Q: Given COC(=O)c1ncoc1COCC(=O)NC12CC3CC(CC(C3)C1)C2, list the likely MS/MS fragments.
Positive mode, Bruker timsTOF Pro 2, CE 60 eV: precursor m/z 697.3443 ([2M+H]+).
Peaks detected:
MZ, INTENSITY
140.034, 8
135.118, 100
110.024, 4
107.086, 5
Collision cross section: 262.4
